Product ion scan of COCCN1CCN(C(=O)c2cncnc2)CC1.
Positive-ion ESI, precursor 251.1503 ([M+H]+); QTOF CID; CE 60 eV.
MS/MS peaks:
strong (>30%): 79.030 107.024
medium (5-30%): 83.060
weak (<5%): 80.051 84.068 97.077
Collision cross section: 162.1
